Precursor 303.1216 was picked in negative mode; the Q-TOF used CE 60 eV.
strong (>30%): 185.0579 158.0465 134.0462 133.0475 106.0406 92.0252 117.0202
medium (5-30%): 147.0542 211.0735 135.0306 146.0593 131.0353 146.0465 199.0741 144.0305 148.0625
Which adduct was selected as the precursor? [M-H]-
Possible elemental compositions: C21H20S (+1.0 ppm), C13H16N6O3 (+1.6 ppm), C11H18F2N6S (+2.3 ppm), C9H20F3N4O2P (+4.2 ppm), C15H22F2O2S (-6.5 ppm); 37 CHNOPSFCl formulas within 10 ppm
Neutral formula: C13H16N6O3
2D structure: Nc1c(N2CCOC(CC(=O)O)C2)ncnc1-n1cccn1
